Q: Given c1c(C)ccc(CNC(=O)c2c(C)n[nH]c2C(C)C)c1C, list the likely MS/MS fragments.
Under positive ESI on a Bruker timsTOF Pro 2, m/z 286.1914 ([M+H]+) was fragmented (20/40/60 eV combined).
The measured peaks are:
5–30 %: 83.0613 [C4H7N2+]; 91.0547 [C7H7+]; 117.0704 [C9H9+]; 151.0872 [C8H11N2O+] | > 30 %: 119.0861 [C9H11+]; 286.1922 [C17H24N3O+]
